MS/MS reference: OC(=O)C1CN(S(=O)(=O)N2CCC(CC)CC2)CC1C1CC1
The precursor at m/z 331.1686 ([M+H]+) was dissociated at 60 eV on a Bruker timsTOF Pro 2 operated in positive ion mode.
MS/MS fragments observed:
112.113 100, 98.097 70, 84.082 51, 79.055 49, 77.040 43, 70.066 41, 81.071 33, 110.097 29, 91.055 26, 82.066 25, 80.050 24, 94.066 22
